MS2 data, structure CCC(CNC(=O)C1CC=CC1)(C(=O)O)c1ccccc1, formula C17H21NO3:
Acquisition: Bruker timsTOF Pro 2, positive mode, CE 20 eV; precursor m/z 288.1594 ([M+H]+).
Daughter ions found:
95.0499 [33](C6H7O+) 124.0768 [35](C7H10NO+) 148.1131 [666](C10H14N+) 194.1186 [32](C11H16NO2+) 242.1548 [999](C16H20NO+) 270.1497 [153](C17H20NO2+)
CCS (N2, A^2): 162.8
